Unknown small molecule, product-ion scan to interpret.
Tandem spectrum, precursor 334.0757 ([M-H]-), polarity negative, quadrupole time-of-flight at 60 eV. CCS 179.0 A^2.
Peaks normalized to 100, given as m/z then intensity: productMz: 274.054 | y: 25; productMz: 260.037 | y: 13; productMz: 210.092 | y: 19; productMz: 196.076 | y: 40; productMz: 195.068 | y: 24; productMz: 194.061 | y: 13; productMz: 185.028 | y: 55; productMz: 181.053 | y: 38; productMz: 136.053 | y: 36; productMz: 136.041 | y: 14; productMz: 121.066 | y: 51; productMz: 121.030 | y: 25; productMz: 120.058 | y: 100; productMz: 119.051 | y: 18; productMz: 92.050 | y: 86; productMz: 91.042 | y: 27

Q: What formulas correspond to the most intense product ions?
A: 185.028 C8H9O3S-; 121.066 C8H9O-; 120.058 C8H8O-; 92.050 C6H6N-; 91.042 C6H5N-
Q: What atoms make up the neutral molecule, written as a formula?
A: C16H17NO5S
Q: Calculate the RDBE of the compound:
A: 9
Q: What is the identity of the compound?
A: 3-(3-ethyl-4-methoxybenzenesulfonamido)benzoic acid
Q: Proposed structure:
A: c1cc(NS(=O)(=O)c2ccc(OC)c(CC)c2)cc(C(=O)O)c1
